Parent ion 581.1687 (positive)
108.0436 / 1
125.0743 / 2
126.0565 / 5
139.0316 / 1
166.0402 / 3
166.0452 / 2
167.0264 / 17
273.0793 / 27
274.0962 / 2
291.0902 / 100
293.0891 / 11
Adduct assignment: [2M+H]+. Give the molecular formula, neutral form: C15H15ClN2O2. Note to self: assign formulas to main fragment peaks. 291.0902 C15H16ClN2O2+; 273.0793 C15H14ClN2O+; 167.0264 C9H8ClO+. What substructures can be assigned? amide, benzene ring, pyridine, aryl chloride. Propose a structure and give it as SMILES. c1c(C)c(C)cc(C(=O)Nc2c[nH]c(=O)c(C)c2)c1Cl. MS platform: Bruker timsTOF Pro 2. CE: 60 eV. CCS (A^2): 264.6.
